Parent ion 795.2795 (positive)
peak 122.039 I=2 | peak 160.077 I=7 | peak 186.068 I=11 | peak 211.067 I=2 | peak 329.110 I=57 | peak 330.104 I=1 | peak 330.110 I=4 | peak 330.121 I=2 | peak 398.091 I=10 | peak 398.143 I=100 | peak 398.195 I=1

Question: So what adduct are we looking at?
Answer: [2M+H]+
Question: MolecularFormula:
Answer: C20H17F2N5O2
Question: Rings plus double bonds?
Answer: 14
Question: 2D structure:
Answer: O=C(NC1CCN(c2c(F)cccc2F)C1=O)c1ccccc1Cn1cncn1
Question: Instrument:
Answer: Bruker timsTOF Pro 2
Question: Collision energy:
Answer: 20/40/60 eV combined
Question: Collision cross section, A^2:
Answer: 251.0
